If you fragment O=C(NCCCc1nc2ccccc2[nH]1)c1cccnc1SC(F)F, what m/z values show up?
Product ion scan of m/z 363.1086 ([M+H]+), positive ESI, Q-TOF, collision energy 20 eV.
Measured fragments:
≤ 5 % at m/z 278.0757.
5–30 % at m/z 295.1025	313.1124 [C16H17N4OS+].
> 30 % at m/z 159.0923	363.1099 [C17H17F2N4OS+].
CCS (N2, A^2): 183.8
